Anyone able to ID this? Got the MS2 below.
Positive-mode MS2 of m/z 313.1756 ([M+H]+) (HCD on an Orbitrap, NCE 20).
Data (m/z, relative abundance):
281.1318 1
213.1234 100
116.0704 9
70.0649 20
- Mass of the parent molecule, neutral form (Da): 312.1685
- Precursor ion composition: C15H25N2O5+
- Top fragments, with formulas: 213.1234 C10H17N2O3+; 116.0704 C5H10NO2+; 70.0649 C4H8N+
- What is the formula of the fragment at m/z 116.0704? C5H10NO2+
- List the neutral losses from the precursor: C5H8O2 (a Boc group, as isobutene + CO2) to 213.1234
- Which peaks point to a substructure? 70.0649 = pyrrolinium (proline/pyrrolidine immonium)
- Which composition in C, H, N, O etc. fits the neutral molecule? C15H24N2O5
- Unsaturation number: 5
- Does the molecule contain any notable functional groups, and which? carboxylic acid, amide, carbamate, pyrrolidine
- Best-matching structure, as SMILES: CC(C)(C)OC(=O)N1CCCC1C(=O)N1CCCC1C(=O)O
- Name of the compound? Boc-Pro-Pro-OH
